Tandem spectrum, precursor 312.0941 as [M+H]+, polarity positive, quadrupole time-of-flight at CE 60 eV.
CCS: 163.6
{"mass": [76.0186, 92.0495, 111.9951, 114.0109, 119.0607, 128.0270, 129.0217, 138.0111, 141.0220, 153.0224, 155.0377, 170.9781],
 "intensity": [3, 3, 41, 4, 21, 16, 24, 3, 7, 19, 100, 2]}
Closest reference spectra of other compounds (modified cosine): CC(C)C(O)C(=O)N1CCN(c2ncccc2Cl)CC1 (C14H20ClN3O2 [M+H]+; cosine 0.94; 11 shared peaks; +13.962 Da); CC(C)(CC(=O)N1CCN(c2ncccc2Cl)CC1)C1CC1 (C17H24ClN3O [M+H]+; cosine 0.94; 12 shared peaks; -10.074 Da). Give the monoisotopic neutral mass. 311.0859. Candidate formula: C14H18ClN3OS. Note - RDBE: 7. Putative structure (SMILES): C=CCSCC(=O)N1CCN(c2ncccc2Cl)CC1.
